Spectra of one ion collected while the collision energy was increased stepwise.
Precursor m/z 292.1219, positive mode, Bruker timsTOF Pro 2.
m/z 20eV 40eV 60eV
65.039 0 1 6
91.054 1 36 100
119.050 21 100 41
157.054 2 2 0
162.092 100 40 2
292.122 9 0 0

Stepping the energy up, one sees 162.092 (C10H12NO+) lose its lead to 91.054 (C7H7+).
Selected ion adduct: [M+H]+
What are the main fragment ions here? 162.092 C10H12NO+; 119.050 C8H7O+; 91.054 C7H7+
Proposed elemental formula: C15H18ClN3O
Name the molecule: N-[2-(4-chloro-3,5-dimethyl-1H-pyrazol-1-yl)ethyl]-4-methylbenzamide
Structure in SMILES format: Cc1ccc(C(=O)NCCn2nc(C)c(Cl)c2C)cc1
